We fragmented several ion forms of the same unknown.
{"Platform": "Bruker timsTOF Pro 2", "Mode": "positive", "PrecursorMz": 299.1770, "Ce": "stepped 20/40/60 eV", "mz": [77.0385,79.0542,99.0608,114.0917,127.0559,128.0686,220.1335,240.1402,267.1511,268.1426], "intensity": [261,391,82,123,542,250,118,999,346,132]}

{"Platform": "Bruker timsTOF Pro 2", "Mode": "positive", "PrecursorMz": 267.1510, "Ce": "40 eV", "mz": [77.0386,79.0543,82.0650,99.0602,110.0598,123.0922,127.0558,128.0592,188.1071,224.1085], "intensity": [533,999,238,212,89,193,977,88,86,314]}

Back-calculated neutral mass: 298.1697 from 299.1770 as [M+H]+, 298.1699 from 267.1510 as [M+H-CH3OH]+.
FORMULA: C15H23FN2O3
FRAGMENTS: from the [M+H]+ precursor, 267.1511 C14H20FN2O2+, 240.1402 C13H19FNO2+, 127.0559 C7H8FO+, 79.0542 C6H7+, 77.0385 C6H5+
SMILES: CNC(=O)C1(COC)CCCN1C(=O)C(F)=C1CCCC1
